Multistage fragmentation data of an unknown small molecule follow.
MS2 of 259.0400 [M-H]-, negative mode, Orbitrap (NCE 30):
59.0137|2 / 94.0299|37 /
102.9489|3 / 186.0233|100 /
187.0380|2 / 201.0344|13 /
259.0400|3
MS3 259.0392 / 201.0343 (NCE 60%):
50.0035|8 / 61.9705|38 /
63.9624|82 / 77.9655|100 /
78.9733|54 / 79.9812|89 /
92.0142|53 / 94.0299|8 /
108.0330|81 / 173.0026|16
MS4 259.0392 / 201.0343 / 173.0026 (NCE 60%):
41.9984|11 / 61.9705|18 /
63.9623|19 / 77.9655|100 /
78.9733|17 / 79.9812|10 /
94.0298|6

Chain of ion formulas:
C9H11N2O5S-, minus C2H2O2 gives C7H9N2O3S-, minus C2H4 gives C5H5N2O3S-
- Based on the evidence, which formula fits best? C9H12N2O5S
- SMILES: CCOc1ccc(S(=O)(=O)NCC(=O)O)cn1
